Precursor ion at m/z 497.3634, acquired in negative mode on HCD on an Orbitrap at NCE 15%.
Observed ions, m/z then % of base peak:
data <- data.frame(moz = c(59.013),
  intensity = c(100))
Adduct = [M-H]-
Neutral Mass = 498.3709
Fragments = 59.013 C2H3O2-
Diagnostic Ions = 59.013 = acetate or sugar cross-ring ion
Formula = C32H50O4
Groups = carboxylic acid; ester
Smiles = CC(=O)OC1CCC2(C)C(CCC3(C)C2CC=C2C4CC(C)(C)CCC4(C)CCC23C)C1(C)C(=O)O
Name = alpha-Boswellic acid acetate
Main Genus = Boswellia
